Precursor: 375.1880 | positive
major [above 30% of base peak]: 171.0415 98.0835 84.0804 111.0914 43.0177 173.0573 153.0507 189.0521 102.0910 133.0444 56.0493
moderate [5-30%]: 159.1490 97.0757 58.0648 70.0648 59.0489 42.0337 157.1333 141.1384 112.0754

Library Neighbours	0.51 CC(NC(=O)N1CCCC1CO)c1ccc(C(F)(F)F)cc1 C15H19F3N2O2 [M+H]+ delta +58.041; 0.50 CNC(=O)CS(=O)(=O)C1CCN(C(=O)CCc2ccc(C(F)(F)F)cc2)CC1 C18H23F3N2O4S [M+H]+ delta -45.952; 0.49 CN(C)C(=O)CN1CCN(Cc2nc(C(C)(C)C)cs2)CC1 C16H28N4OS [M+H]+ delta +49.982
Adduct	[M+H]+
Candidate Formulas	C18H25F3N2O3 (-2.7 ppm), C13H31N2O8P (-2.9 ppm), C14H31ClN2O7 (-3.4 ppm), C24H23FN2O (+3.4 ppm), C17H33Cl2FO3 (+4.4 ppm); 37 CHNOPSFCl formulas within 5 ppm
Formula	C18H25F3N2O3
Fragments	189.0521 C9H8F3O+, 173.0573 C9H8F3+, 171.0415 C9H6F3+, 153.0507 C9H7F2+, 111.0914 C6H11N2+, 98.0835 C5H10N2+, 84.0804 C5H10N+, 43.0177 C2H3O+
Smiles	CC(O)CN1CCN(C(=O)C(C)(O)c2ccccc2C(F)(F)F)CC1C
Instrument	Orbitrap ID-X
Collision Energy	NCE 60%
